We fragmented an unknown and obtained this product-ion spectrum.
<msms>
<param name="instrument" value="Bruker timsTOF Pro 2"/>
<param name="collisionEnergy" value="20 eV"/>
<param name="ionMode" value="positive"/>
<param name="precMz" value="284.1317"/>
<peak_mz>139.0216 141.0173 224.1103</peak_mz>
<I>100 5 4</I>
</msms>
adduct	[M+H]+
formula	C14H21NO3S
smiles	COC(=O)C(NC(=O)c1cc(C)sc1C)C(C)(C)C
